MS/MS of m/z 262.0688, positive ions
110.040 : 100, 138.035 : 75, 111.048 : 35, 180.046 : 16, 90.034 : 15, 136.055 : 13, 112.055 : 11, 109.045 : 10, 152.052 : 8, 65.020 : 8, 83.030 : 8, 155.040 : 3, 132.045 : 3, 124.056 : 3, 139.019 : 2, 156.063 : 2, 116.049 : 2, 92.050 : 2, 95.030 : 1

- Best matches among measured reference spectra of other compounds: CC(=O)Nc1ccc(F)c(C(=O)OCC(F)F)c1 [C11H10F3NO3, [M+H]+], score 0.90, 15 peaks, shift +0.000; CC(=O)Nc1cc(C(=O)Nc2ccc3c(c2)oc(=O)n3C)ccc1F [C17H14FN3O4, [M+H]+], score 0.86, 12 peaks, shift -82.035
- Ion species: [M+H]+
- Monoisotopic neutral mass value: 261.0613
- Which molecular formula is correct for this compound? C11H10F3NO3
- Looking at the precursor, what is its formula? C11H11F3NO3+
- Which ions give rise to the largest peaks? 138.035 C7H5FNO+, 136.055 C8H7FN+, 111.048 C6H6FN+, 110.040 C6H5FN+, 90.034 C6H4N+
- Resolved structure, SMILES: CC(=O)Nc1cc(C(=O)OCC(F)F)ccc1F
- MS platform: Bruker timsTOF Pro 2
- Which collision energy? 40 eV
- CCS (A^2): 158.6
